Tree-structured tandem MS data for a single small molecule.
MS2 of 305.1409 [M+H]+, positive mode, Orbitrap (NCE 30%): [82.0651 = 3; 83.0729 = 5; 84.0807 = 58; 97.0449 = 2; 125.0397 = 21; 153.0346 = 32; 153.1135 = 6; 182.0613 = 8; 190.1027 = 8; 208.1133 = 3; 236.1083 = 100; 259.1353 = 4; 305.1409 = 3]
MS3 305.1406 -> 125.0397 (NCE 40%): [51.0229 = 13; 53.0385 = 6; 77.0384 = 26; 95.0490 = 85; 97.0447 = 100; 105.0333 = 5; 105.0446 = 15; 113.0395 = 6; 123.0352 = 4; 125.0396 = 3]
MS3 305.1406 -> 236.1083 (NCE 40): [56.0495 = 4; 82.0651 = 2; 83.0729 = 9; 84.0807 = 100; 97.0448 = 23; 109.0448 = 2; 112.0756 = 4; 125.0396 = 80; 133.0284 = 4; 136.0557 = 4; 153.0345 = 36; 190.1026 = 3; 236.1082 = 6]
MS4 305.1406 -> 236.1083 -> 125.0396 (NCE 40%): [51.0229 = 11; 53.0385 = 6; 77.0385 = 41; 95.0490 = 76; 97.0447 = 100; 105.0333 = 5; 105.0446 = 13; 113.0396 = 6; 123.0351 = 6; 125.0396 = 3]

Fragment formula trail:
C15H18FN4O2+ -(C8H12N4O)-> C7H6FO+
C15H18FN4O2+ -(C2H3N3)-> C13H15FNO2+ -(C6H9NO)-> C7H6FO+
{"formula": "C15H17FN4O2", "smiles": "c1cccc(C(C(=O)O)N2CCCC(n3cncn3)C2)c1F", "name": "2-(2-fluorophenyl)-2-[3-(1H-1,2,4-triazol-1-yl)piperidin-1-yl]acetic acid"}
